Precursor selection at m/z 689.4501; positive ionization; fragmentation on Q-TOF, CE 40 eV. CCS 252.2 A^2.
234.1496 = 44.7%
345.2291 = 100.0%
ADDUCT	[2M+H]+
FORMULA	C19H28N4O2
PRECURSOR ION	C38H57N8O4+
FRAGMENTS	345.2291 C19H29N4O2+; 234.1496 C14H20NO2+
SMILES	CCc1nnc(CN2CC(COc3ccccc3)OC(C)(C)C2)n1C
